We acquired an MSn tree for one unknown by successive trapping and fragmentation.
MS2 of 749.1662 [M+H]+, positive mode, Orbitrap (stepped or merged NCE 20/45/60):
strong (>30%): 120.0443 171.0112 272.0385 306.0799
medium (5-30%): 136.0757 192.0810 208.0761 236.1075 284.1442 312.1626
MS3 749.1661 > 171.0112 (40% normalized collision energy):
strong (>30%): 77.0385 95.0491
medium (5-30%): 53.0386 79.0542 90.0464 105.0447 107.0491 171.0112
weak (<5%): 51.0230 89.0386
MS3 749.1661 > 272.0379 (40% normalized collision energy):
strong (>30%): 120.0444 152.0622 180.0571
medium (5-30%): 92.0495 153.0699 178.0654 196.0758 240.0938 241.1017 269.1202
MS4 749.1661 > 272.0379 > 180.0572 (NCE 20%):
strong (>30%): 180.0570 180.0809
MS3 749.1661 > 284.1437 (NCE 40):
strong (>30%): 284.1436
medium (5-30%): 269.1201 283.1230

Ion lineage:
C37H37N2O9S3+ -(C30H30N2O6S2)-> C7H7O3S+
C37H37N2O9S3+ -(C23H27NO6S2)-> C14H10NO3S+
1. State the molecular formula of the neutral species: C37H36N2O9S3
2. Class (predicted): Benzene and substituted derivatives / Phenylmethylamines
3. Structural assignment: CCN(Cc1cccc(S(=O)(=O)[O-])c1)c1ccc(C(=C2C=CC(=[N+](CC)Cc3cccc(S(=O)(=O)O)c3)C=C2)c2ccccc2S(=O)(=O)O)cc1
4. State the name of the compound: Brillant blue
